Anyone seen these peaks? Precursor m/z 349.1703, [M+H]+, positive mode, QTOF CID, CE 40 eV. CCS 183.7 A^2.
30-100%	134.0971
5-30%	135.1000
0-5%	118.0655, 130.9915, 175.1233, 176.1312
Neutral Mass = 348.1620
Formula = C17H24N4O2S
Groups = aniline nitrogen; sulfonamide; benzene ring; piperazine; pyrazole
Smiles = Cc1ccccc1N1CCN(S(=O)(=O)c2cnn(C(C)C)c2)CC1
